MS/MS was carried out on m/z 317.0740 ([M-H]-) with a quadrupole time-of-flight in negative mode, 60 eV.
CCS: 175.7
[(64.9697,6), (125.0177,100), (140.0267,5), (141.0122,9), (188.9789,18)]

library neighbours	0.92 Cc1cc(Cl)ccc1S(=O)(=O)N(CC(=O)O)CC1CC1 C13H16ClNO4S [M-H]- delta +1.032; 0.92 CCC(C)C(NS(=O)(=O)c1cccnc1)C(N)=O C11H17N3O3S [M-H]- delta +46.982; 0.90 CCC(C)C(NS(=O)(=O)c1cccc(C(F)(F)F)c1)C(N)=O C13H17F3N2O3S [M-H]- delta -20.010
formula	C13H19ClN2O3S
fragments	188.9789 C7H6ClO2S-; 64.9697 HO2S-
smiles	N1(CCNS(=O)(=O)c2ccc(Cl)c(C)c2)CCOCC1
